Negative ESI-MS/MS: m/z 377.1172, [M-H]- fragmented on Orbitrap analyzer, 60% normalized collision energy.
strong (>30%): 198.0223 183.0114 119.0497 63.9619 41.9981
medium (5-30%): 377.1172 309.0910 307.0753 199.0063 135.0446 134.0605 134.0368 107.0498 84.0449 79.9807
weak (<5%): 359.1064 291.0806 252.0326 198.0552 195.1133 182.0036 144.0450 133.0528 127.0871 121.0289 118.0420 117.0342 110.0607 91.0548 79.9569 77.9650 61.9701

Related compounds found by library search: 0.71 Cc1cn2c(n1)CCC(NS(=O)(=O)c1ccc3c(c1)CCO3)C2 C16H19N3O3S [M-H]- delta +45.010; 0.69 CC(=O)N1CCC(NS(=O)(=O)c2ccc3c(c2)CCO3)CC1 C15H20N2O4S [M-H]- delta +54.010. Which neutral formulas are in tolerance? C21H27ClS2 (+0.5 ppm), C19H15FN6O2 (+1.1 ppm), C18H22N2O5S (-1.2 ppm), C12H28Cl2N4O3S (-3.8 ppm), C10H21ClF2N6O5 (+3.9 ppm); 65 CHNOPSFCl formulas within 5 ppm. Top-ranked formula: C18H22N2O5S. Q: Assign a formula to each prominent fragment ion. 198.0223 C8H8NO3S-, 183.0114 C8H7O3S-, 119.0497 C8H7O-, 63.9619 O2S-, 41.9981 CNO-. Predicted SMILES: O=C(NS(=O)(=O)c1ccc2c(c1)CCO2)C1CCN(C(=O)C2CC2)CC1.
